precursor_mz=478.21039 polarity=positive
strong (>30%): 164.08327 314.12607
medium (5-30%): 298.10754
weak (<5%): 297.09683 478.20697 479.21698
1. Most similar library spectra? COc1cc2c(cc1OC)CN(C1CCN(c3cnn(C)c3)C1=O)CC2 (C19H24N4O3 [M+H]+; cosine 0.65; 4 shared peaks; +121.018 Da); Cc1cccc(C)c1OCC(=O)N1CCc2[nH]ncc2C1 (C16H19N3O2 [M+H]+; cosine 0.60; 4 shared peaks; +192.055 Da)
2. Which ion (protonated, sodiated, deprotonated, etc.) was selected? [M]+
3. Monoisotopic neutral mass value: 478.2104
4. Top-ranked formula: C27H30N2O6
5. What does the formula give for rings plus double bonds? 14
6. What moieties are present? amide, methoxy, aniline nitrogen, benzene ring
7. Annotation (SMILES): COc1ccc(CCNC(=O)COc2coc(CN3c4ccccc4CC3C)cc2=O)cc1OC
8. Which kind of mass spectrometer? Orbitrap ID-X
9. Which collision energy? NCE 15%
